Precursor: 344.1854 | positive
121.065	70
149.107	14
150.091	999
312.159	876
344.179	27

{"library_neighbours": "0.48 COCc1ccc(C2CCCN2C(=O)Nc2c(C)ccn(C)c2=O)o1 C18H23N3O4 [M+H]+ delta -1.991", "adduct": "[M+H]+", "formula": "C20H25NO4", "fragments": "312.159 C19H22NO3+; 150.091 C9H12NO+; 121.065 C8H9O+", "diagnostic_ions": "121.065 = methoxybenzyl", "smiles": "COc1ccc(CCC(=O)NCC(OC)c2cccc(OC)c2)cc1", "instrument": "Orbitrap ID-X", "collision_energy": "NCE 15"}
